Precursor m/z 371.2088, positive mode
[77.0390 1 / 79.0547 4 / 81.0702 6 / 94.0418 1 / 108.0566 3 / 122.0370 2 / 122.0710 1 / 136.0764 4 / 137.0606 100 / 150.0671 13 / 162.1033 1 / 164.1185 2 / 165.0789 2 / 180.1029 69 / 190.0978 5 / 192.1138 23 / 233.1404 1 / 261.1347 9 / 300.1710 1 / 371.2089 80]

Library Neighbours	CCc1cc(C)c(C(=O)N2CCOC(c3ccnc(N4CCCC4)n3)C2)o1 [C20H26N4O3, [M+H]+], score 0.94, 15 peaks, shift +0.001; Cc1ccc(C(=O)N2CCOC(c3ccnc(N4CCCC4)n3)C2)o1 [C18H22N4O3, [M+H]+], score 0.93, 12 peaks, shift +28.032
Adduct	[M+H]+
Formula	C20H26N4O3
Fragments	261.1347 C13H17N4O2+, 192.1138 C10H14N3O+, 190.0978 C10H12N3O+, 180.1029 C10H14NO2+, 150.0671 C7H8N3O+, 137.0606 C8H9O2+, 81.0702 C6H9+, 79.0547 C6H7+
Smiles	CCc1oc(C(=O)N2CCOC(c3ccnc(N4CCCC4)n3)C2)cc1C
Instrument	Bruker timsTOF Pro 2
Collision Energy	20/40/60 eV combined
Ccs	195.3
